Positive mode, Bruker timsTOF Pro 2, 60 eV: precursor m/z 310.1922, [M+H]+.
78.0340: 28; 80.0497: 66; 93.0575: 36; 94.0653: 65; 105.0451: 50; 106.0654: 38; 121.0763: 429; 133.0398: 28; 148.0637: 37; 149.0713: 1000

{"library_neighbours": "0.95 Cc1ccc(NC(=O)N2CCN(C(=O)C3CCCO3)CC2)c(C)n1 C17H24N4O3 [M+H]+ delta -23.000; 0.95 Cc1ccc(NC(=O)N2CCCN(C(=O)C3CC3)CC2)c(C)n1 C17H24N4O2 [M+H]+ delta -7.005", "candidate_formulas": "C16H24FN3O2 (-1.1 ppm), C19H23N3O (+2.6 ppm), C14H29FNO3P (-6.4 ppm), C14H23F4N3 (+6.8 ppm), C15H29ClFNO2 (-7.0 ppm); 15 CHNOPSFCl formulas within 10 ppm", "formula": "C19H23N3O", "fragments": "149.0713 C8H9N2O+, 121.0763 C7H9N2+, 94.0653 C6H8N+", "smiles": "Cc1cc(C)c2c(c1)CCN(C(=O)Nc1ccc(C)nc1C)C2", "name": "N-(2,6-dimethylpyridin-3-yl)-6,8-dimethyl-1,2,3,4-tetrahydroisoquinoline-2-carboxamide"}
